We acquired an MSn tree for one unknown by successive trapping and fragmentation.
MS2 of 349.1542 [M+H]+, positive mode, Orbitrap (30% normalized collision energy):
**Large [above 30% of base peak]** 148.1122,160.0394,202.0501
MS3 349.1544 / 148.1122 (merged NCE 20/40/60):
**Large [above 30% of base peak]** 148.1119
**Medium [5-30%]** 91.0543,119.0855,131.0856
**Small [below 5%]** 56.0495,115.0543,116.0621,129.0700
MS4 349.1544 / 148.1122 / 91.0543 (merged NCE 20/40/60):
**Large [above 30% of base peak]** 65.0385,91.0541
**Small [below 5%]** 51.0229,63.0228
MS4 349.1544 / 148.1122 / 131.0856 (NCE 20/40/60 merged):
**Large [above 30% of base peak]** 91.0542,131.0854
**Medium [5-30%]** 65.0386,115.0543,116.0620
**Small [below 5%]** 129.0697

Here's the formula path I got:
C21H21N2O3+, minus C11H7NO3 gives C10H14N+, minus C3H7N gives C7H7+
C21H21N2O3+, minus C11H7NO3 gives C10H14N+, minus H3N gives C10H11+
1. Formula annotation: C21H20N2O3
2. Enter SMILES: CC1CN(C(=O)CCN2C(=O)c3ccccc3C2=O)Cc2ccccc21
